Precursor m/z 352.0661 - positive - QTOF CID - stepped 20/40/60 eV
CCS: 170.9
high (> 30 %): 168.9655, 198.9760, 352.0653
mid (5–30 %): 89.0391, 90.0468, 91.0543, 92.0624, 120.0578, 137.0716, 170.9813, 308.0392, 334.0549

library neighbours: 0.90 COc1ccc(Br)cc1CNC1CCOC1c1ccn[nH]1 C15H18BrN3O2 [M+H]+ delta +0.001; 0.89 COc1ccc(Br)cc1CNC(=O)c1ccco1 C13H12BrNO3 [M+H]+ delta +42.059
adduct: [M+H]+
formula: C15H18BrN3O2
groups: methoxy, secondary amine, benzene ring, pyrazole, aryl bromide
smiles: COc1c(Br)cccc1CNC1CCOC1c1ccn[nH]1
